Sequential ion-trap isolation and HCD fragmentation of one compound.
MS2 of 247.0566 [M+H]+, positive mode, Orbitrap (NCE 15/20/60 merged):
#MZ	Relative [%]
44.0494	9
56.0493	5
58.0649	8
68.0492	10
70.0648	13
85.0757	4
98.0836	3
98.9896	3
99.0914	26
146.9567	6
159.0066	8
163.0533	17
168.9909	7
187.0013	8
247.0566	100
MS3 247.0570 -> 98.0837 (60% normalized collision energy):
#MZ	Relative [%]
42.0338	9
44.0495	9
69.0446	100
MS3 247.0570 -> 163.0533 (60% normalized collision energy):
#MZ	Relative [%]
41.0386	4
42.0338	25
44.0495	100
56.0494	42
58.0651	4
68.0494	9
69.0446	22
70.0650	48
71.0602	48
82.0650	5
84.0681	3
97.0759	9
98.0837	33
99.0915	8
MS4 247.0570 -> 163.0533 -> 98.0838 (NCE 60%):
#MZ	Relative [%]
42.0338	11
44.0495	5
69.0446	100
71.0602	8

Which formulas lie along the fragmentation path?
C9H15N2O2S2+ -(C4H5O2S2)-> C5H10N2+
C9H15N2O2S2+ -(C4H4S)-> C5H11N2O2S+ -(HO2S)-> C5H10N2+
Formula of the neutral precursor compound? C9H14N2O2S2
In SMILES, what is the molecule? O=S(=O)(c1cccs1)N1CCCNCC1
Can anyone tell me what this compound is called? 1-(THIOPHENE-2-SULFONYL)-1,4-DIAZEPANE
